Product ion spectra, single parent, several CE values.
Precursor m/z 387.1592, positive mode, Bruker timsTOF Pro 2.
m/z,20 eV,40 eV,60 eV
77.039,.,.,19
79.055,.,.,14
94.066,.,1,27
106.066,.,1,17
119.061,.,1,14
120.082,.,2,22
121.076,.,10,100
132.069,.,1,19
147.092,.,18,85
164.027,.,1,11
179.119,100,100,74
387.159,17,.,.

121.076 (C7H9N2+) becomes the base peak at high energy, while 179.119 (C10H15N2O+) holds that role at low energy.
1. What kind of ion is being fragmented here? [M+H]+
2. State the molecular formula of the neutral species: C20H23ClN4O2
3. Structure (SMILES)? COCCn1cc2c(n1)C(NC(=O)Cc1c[nH]c3ccc(Cl)cc13)CCC2
